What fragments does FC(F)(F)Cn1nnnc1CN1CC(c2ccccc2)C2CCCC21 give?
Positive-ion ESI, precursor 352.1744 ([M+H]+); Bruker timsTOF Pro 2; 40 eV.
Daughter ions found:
200.1440	100
171.1174	5
143.0855	4
132.0815	11
129.0703	12
120.0812	2
117.0702	4
109.0887	2
105.0702	3
91.0547	12
CCS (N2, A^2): 181.6
